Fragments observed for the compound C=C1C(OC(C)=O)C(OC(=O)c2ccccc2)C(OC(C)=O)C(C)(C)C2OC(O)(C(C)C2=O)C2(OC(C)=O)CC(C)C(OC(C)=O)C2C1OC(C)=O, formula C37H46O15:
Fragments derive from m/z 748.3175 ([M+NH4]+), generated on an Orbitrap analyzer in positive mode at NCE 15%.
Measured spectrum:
105.033[12] C7H5O+;281.154[11];309.149[26];327.159[67];369.170[55];387.180[19];429.191[20];447.199[11];489.214[12] C26H33O9+;491.204[13];549.233[18] C28H37O11+;611.249[100] C33H39O11+;671.269[38] C35H43O13+
